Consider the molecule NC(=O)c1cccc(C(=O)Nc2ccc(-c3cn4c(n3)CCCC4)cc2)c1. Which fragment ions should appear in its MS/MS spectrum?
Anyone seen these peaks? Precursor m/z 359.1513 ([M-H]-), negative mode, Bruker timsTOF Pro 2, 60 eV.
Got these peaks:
129.045 0.28
183.081 0.07
185.109 0.07 <C12H13N2->
185.115 0.10
198.068 0.10 <C11H8N3O->
210.067 1.00 <C12H8N3O->
221.070 0.18 <C14H9N2O->
275.108 0.06
